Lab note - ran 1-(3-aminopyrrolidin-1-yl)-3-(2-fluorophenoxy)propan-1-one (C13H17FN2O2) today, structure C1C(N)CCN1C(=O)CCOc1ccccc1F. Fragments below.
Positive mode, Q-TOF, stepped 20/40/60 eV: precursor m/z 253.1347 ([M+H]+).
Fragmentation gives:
70.066   9.4%, 87.092   26.7%, 95.030   22.8%, 97.046   22.1%, 125.041   30.3%, 141.103   36.9%, 167.052   11.9%, 253.135   100.0%
